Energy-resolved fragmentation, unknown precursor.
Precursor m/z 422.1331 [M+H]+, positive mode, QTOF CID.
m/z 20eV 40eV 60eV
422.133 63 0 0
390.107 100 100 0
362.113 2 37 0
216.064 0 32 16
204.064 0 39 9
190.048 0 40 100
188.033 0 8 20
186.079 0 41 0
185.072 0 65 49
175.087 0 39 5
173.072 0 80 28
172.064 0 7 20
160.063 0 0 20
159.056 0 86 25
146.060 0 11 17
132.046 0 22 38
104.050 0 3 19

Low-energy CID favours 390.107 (C19H15F3N3O3+), whereas high-energy CID favours 190.048 (C8H7F3NO+).
1. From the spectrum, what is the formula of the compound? C20H18F3N3O4
2. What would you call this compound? 3-{[2-(methoxymethyl)-1,3-benzoxazol-5-yl]amino}-1-[3-(trifluoromethoxy)phenyl]pyrrolidin-2-one
3. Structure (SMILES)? COCc1nc2cc(NC3CCN(c4cccc(OC(F)(F)F)c4)C3=O)ccc2o1
